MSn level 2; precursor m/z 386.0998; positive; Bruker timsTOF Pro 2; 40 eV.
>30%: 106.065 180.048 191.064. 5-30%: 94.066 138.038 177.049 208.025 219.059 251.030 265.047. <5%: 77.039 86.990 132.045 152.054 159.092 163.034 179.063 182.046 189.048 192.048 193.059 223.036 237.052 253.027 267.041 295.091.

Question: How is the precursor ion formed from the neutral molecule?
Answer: [M+H]+
Question: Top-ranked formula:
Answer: C19H19N3O2S2
Question: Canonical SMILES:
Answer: O=C(CSCc1nc2sc3c(c2c(=O)[nH]1)CCCC3)Nc1ccccc1
